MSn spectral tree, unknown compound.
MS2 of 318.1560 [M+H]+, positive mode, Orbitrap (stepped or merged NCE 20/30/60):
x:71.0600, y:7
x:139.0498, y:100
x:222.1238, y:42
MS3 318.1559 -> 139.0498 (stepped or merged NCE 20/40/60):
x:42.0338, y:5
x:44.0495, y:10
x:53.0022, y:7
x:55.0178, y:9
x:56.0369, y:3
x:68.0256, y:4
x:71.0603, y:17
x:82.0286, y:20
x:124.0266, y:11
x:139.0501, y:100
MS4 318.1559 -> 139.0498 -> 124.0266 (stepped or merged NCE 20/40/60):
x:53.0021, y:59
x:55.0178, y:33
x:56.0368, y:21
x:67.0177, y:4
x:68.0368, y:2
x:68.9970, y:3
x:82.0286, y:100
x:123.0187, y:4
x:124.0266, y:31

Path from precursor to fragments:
C15H20N5O3+ -(C9H13N3O)-> C6H7N2O2+ -(CH3)-> C5H4N2O2+
1. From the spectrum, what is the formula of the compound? C15H19N5O3
2. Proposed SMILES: COc1nn(C)cc1C(=O)N1CCCC(Oc2ccncn2)C1
